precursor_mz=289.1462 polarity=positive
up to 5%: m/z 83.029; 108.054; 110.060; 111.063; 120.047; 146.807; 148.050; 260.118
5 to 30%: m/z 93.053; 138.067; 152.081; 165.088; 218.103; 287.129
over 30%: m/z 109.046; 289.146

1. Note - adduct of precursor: [M+H]+
2. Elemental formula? C15H17FN4O
3. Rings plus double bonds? 9
4. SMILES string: Nc1nc(O)cc(C2CCN(Cc3cccc(F)c3)C2)n1
5. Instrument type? Bruker timsTOF Pro 2
6. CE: stepped 20/40/60 eV
7. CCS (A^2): 164.1
